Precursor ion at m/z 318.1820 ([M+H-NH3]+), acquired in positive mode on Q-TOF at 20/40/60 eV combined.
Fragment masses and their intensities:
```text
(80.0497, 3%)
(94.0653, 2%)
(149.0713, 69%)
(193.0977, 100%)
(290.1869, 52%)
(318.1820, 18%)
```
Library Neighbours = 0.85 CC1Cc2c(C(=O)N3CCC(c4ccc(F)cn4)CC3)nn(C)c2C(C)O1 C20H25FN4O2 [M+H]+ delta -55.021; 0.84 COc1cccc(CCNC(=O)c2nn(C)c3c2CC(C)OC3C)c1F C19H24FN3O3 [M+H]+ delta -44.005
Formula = C17H26N4O3
Smiles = O=C(N)C1(N(C)C(=O)c2nn(C)c3c2CC(C)OC3C)CCCC1
